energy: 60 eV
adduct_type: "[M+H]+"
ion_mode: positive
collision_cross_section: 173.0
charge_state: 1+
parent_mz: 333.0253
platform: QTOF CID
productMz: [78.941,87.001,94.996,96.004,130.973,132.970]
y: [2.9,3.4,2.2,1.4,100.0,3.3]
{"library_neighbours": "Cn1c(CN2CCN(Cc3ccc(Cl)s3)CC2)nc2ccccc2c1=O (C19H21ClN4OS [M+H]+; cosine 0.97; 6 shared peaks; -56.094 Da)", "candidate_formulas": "C11H13ClN4O2S2 (+3.5 ppm), C10H13N4O3PS2 (+4.1 ppm), C6H13ClF3N2O6P (+8.5 ppm); 111 CHNOPSFCl formulas within 10 ppm", "formula": "C11H13ClN4O2S2", "precursor_ion": "C11H14ClN4O2S2+", "smiles": "c1(Cl)ccsc1Cn1cc(CNS(=O)(=O)C2CC2)nn1", "name": "N-({1-[(3-chlorothiophen-2-yl)methyl]-1H-1,2,3-triazol-4-yl}methyl)cyclopropanesulfonamide"}
